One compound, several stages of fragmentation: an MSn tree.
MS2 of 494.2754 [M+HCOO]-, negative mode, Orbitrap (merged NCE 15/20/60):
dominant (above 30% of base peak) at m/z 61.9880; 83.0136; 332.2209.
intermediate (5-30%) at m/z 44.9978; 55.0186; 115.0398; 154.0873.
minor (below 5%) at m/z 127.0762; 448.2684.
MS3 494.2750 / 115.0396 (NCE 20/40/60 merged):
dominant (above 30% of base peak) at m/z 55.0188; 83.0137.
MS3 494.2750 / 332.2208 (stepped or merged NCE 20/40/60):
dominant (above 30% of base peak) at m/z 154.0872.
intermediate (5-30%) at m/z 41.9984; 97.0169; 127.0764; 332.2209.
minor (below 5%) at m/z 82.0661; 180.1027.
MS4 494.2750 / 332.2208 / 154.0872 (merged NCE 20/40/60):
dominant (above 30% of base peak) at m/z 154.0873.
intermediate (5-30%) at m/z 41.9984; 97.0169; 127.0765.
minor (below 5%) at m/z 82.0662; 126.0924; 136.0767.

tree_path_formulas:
C26H40NO8-, minus C21H33NO5 gives C5H7O3-
Neutral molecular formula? C25H39NO6. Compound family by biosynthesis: Alkaloids / Pseudoalkaloids. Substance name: Amiaspochalasin I. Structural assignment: COC(=O)C=CC(O)C(O)CCC(C)=CC1C=C(C)C(C)C2C(CC(C)C)NC(=O)C12O. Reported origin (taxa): Aspergillus micronesiensis, Aspergillus flavipes.
